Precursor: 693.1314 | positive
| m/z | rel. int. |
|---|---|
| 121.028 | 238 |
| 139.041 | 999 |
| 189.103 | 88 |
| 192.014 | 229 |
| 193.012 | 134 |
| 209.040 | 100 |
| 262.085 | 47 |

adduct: [2M+H]+
neutral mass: 346.0623
formula: C16H14N2O5S
fragments: 121.028 C7H5O2+
rdbe: 11
smiles: Cc1oc(CNC(=O)c2ccc3c(c2)NC(=O)CS3)cc1C(=O)O
instrument: Bruker timsTOF Pro 2
collision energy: 60 eV
ccs: 263.3
